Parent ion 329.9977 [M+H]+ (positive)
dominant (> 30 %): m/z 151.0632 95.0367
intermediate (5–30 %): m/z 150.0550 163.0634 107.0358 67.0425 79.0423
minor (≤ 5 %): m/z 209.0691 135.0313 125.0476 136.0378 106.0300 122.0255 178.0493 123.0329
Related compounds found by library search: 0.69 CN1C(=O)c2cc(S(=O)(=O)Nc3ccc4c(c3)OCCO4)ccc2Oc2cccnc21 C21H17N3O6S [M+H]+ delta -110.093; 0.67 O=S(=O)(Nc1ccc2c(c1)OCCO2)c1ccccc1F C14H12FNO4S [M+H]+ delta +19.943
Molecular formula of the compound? C12H12BrNO5
Structure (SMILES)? CC(=O)OCC(=O)Nc1cc2c(cc1Br)OCCO2
Exam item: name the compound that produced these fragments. [(7-bromo-2,3-dihydro-1,4-benzodioxin-6-yl)carbamoyl]methyl acetate
Instrument: Bruker timsTOF Pro 2
Which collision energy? 60 eV
CCS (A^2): 161.2
